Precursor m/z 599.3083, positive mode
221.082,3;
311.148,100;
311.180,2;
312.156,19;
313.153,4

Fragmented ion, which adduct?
[2M+Na]+
What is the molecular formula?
C15H20N4O2
DBE:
8
Assigned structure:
COC1CC(CO)N(Cc2cnn(-c3ccccc3)n2)C1
Instrument:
Bruker timsTOF Pro 2
Which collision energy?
40 eV
Collision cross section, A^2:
221.9
